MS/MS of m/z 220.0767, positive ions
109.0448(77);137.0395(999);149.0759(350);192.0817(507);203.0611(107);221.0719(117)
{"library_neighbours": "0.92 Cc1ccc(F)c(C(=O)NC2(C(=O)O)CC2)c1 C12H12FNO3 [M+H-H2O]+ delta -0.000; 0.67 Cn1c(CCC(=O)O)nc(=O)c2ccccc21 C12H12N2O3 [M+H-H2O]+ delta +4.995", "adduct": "[M+H-H2O]+", "candidate_formulas": "C12H12FNO3 (-0.6 ppm), C7H13ClFN5O (+3.0 ppm), C15H11NO2 (+4.3 ppm); 8 CHNOPSFCl formulas within 5 ppm", "formula": "C12H12FNO3", "precursor_ion": "C12H11FNO2+", "fragments": "192.0817 C11H11FNO+, 137.0395 C8H6FO+, 109.0448 C7H6F+", "neutral_losses": "CO (carbon monoxide) to 192.0817", "smiles": "c1c(C)cc(F)cc1C(=O)NC1(C(=O)O)CC1", "instrument": "Orbitrap ID-X", "collision_energy": "30% (normalized)"}
